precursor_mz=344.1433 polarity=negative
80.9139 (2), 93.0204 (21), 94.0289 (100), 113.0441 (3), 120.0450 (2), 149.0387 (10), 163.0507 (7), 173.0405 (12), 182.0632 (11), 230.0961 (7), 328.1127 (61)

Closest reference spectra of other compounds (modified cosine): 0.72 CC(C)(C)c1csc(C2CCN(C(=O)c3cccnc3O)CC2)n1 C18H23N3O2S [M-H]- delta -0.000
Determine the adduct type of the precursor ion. [M-H]-
Predicted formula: C18H23N3O2S
Parent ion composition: C18H22N3O2S-
What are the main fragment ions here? 328.1127 C17H18N3O2S-, 94.0289 C5H4NO-, 93.0204 C5H3NO-
Structure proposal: CC(C)(C)c1csc(C2CCN(C(=O)c3cncc(O)c3)CC2)n1
Instrument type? Bruker timsTOF Pro 2
Collision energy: 60 eV
CCS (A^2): 202.4
